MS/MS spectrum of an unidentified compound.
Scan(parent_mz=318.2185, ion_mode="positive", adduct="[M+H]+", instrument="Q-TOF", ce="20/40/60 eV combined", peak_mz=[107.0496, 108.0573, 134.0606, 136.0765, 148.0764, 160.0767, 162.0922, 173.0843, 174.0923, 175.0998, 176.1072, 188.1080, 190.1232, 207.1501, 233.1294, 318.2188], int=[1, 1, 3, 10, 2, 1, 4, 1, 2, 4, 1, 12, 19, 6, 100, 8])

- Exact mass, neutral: 317.2103
- Write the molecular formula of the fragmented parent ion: C18H28N3O2+
- What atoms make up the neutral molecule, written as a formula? C18H27N3O2
- Candidate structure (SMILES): COc1cccc(N2CCC(CNC(=O)NC3CCCC3)C2)c1
- Assigned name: 1-cyclopentyl-3-{[1-(3-methoxyphenyl)pyrrolidin-3-yl]methyl}urea
